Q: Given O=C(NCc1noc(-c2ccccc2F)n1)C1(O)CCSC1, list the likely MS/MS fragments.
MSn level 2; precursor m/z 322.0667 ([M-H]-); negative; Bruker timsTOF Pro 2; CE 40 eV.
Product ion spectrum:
m/z (Th) = 163.0311; 115.0293; 95.0304; 143.0266; 75.0236; 95.0360
Height = 100.0; 25.6; 23.1; 13.3; 4.1; 3.7
ann = C8H4FN2O-; C7H3N2-; C6H4F-; -; C6H3-; -
CCS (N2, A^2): 178.8
